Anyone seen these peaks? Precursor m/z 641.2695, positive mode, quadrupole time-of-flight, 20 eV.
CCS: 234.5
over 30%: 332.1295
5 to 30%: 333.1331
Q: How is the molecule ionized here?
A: [2M+Na]+
Q: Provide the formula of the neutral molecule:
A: C16H23NO3S
Q: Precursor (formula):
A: C32H46N2NaO6S2+
Q: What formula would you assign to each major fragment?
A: 332.1295 C16H23NNaO3S+
Q: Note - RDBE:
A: 6
